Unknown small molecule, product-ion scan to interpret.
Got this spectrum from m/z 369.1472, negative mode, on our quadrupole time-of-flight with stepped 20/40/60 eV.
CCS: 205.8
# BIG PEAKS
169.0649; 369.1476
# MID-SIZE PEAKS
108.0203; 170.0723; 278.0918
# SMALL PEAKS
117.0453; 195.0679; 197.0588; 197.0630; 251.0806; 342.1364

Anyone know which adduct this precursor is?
[M-H]-
Assigned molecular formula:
C21H18N6O
Annotation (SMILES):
O=C(Nc1cnn(Cc2ccccc2)c1)c1ccc(Nc2ncccn2)cc1
